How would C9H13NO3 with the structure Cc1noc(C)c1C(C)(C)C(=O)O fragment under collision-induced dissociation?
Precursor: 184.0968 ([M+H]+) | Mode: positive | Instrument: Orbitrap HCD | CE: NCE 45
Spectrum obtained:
184.0968 [177] = C9H14NO3+, 138.0913 [79] = C8H12NO+, 124.0755 [306] = C7H10NO+, 96.0806 [237] = C6H10N+, 83.0489 [77], 82.0649 [112], 81.0571 [106], 79.0540 [118], 72.0806 [82], 55.0541 [67] = C4H7+, 43.0178 [999] = C2H3O+, 42.0338 [179]
